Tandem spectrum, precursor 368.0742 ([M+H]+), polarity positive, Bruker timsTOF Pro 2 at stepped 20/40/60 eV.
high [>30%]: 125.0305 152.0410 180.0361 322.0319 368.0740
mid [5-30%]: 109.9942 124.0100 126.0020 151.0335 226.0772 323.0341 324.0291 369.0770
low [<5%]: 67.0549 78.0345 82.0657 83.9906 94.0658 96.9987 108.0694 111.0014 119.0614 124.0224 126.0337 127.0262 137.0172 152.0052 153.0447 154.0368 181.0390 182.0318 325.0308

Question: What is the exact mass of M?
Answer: 367.0660
Question: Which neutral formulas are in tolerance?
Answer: C15H17N3O4S2 (+2.4 ppm), C10H19ClFNO10 (-3.3 ppm), C10H15F2N7O2S2 (-7.5 ppm), C20H17NO2S2 (-8.6 ppm); 138 CHNOPSFCl formulas within 10 ppm
Question: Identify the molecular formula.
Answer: C15H17N3O4S2
Question: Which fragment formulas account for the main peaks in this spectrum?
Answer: 322.0319 C13H12N3O3S2+, 180.0361 C8H8N2OS+, 125.0305 C6H7NS+
Question: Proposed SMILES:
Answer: CCOC(=O)c1nc2c(s1)N(S(=O)(=O)c1cccnc1)CCCC2
Question: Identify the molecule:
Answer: ethyl 4-(pyridine-3-sulfonyl)-4H,5H,6H,7H,8H-[1,3]thiazolo[5,4-b]azepine-2-carboxylate
